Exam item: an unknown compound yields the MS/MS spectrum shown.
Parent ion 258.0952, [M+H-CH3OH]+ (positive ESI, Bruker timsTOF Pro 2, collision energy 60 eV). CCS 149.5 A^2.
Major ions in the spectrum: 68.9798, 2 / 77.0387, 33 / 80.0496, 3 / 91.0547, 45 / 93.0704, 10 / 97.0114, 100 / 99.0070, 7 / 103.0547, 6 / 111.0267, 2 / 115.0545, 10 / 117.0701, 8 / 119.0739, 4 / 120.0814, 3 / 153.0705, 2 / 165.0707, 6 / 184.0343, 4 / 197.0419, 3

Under [M+H-CH3OH]+, neutral M equals 258.0952 + 31.0189 = 289.1141 Da.
Only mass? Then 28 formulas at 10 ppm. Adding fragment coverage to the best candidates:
C16H19NO2S +1.7 ppm, 97%
C13H20FNO3S -2.3 ppm, 94%
C9H16FN7OS +7.0 ppm, 97%
C13H23NO2S2 -10.0 ppm, 87%
Rather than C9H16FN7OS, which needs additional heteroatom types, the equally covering C16H19NO2S is selected (+1.7 ppm, RDBE 8).
Breaking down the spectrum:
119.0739 C8H9N+, loss of C7H7OS
117.0701 C9H9+, loss of C6H7NOS
115.0545 C9H7+, loss of C6H9NOS
103.0547 C8H7+, loss of C7H9NOS
97.0114 C5H5S+, loss of C10H11NO
93.0704 C7H9+, loss of C8H7NOS
91.0547 C7H7+, loss of C8H9NOS; benzyl/tropylium
77.0387 C6H5+, loss of C9H11NOS; phenyl
Bond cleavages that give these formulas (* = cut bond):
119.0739 *Cc1ccc(CN*)cc1
103.0547 *Cc1ccc(C*)cc1
97.0114 *Cc1cccs1
77.0387 *c1ccc(*)cc1
Answer: N-{[4-(methoxymethyl)phenyl]methyl}-3-(thiophen-2-yl)propanamide; C16H19NO2S; COCc1ccc(CNC(=O)CCc2cccs2)cc1
